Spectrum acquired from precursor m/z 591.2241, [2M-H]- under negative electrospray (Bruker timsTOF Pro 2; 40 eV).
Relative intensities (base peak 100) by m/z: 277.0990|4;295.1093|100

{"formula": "C17H16N2O3", "fragments": "295.1093 C17H15N2O3-; 277.0990 C17H13N2O2-", "rdbe": "11", "groups": "amide; phenol; benzene ring", "smiles": "O=C(Nc1ccccc1O)c1cccc(NC(=O)C2CC2)c1"}
